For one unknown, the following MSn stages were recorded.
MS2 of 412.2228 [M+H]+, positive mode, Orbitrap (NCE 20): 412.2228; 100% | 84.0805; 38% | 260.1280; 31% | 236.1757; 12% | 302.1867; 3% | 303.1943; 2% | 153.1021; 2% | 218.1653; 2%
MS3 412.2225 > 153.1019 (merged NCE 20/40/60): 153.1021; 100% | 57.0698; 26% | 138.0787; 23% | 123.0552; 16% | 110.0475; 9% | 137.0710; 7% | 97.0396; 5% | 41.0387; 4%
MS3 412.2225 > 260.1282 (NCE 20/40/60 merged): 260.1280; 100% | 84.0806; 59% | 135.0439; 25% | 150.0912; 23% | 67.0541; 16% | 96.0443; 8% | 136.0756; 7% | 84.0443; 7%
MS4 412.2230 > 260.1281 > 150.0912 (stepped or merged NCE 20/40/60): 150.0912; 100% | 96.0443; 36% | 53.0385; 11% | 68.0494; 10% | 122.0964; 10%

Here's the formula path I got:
C23H30N3O4+ -(C15H17NO3)-> C8H13N2O+
C23H30N3O4+ -(C8H12N2O)-> C15H18NO3+ -(C6H6O2)-> C9H12NO+
{"formula": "C23H29N3O4", "smiles": "CC(C)(C)c1ccc(OCC2CCN(C(=O)CC3COc4ccccc4O3)C2)nn1"}
